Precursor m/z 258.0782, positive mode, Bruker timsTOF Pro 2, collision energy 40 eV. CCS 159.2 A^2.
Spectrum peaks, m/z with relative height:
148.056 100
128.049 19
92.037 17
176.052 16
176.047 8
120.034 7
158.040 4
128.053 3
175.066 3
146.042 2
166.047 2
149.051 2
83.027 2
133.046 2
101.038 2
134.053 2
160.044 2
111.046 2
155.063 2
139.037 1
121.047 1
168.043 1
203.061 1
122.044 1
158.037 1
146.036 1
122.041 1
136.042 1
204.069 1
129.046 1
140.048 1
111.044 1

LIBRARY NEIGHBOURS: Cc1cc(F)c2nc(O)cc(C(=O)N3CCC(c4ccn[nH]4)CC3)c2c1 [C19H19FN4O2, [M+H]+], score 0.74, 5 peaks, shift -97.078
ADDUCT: [M+H]+
NEUTRAL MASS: 257.0713
FORMULA: C12H8FN5O
SMILES: O=C(Nc1ccccc1F)c1ccc2nnnn2c1
